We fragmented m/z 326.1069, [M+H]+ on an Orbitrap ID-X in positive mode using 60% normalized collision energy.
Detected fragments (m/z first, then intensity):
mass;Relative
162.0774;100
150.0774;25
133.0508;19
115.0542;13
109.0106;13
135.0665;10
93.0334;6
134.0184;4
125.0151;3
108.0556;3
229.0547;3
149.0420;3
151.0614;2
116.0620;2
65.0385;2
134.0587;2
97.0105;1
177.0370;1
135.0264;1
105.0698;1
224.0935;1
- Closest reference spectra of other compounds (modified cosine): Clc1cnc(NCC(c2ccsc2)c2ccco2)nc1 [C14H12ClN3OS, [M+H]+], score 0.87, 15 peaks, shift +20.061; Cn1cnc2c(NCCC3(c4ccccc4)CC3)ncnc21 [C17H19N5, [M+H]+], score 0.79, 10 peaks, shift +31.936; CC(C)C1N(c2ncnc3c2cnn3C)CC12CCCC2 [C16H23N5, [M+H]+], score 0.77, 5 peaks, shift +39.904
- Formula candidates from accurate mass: C16H15N5OS (-0.3 ppm), C13H16FN5O2S (-3.8 ppm), C7H15F4N5O5 (-4.0 ppm), C13H22ClFNO3P (-4.2 ppm), C18H16ClN3O (+4.4 ppm); 29 CHNOPSFCl formulas within 5 ppm
- What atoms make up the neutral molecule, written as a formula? C16H15N5OS
- What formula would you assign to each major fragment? 162.0774 C7H8N5+, 150.0774 C6H8N5+, 135.0665 C6H7N4+, 133.0508 C6H5N4+, 109.0106 C6H5S+
- Structure, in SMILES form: Cn1cnc2c(NCC(c3ccsc3)c3ccco3)ncnc21
